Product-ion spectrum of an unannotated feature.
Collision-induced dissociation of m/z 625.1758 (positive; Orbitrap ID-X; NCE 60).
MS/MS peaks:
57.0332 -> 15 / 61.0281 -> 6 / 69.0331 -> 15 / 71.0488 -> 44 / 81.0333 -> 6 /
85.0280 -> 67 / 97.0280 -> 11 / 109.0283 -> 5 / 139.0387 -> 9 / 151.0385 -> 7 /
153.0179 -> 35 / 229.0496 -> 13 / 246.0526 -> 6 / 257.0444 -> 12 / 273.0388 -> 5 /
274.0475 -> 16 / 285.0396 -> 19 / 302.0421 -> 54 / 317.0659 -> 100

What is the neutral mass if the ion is [M+H]+? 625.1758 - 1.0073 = 624.1685 Da.
Searched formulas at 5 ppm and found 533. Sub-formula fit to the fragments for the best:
C26H28N10O5S2 -0.1 ppm, 100%
C33H25F5N2O5 +0.3 ppm, 100%
C28H32O16 -0.8 ppm, 100%
Parsimony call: C28H32O16 (-0.8 ppm, RDBE 13) beats C26H28N10O5S2, which covers the fragments equally but needs more heteroatom kinds.
Fragment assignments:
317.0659 C16H13O7+, loss of C12H20O9
302.0421 C15H10O7+, loss of C13H23O9
153.0179 C7H5O4+, loss of C21H28O12; flavonoid A-ring RDA ion (1,3A+)
85.0280 C4H5O2+, loss of C24H28O14
71.0488 C4H7O+, loss of C24H26O15
Which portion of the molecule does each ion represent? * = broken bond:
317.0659 *Oc1c(-c2ccc(O)c(OC)c2)oc2cc(O)cc(O)c2c1=O
302.0421 *Oc1cc(-c2oc3cc(O)cc(O)c3c(=O)c2O*)ccc1O
85.0280 *C(C)C(O)C(*)O
Identification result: Isorhamnetin 3-neohesperidoside (C28H32O16) with SMILES COc1cc(-c2oc3cc(O)cc(O)c3c(=O)c2OC2OC(CO)C(O)C(O)C2OC2OC(C)C(O)C(O)C2O)ccc1O.
Because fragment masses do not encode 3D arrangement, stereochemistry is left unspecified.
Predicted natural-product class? Shikimates and Phenylpropanoids; Flavonoids
